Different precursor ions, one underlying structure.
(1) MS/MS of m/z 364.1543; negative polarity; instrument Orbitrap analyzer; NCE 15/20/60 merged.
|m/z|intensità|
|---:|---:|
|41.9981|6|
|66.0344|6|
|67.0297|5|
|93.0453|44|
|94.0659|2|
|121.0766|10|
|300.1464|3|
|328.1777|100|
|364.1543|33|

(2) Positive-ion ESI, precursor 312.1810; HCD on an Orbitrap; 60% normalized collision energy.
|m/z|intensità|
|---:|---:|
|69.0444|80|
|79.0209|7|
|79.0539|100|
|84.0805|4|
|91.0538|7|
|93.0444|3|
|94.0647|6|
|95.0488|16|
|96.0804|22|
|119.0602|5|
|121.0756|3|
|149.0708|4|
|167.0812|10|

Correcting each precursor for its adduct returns 329.1849 from 364.1543 as [M+Cl]-; 329.1843 from 312.1810 as [M+H-H2O]+.
{"formula": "C17H23N5O2", "fragments": "from the [M+H-H2O]+ precursor, 96.0804 C6H10N+; 95.0488 C6H7O+; 94.0647 C6H8N+; 79.0539 C6H7+; 69.0444 C3H5N2+", "smiles": "O=C(NC1CC(Cn2cccn2)CC1O)c1[nH]ncc1C1CCC1"}
